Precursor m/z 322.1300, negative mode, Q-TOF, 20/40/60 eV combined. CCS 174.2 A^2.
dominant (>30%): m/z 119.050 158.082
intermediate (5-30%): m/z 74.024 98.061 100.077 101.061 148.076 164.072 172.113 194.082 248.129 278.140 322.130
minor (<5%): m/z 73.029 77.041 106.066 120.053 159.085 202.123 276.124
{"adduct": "[M-H]-", "formula": "C16H21NO6", "smiles": "c1(C(=O)O)cc(CNC(=O)COCC2CCCO2)ccc1OC"}
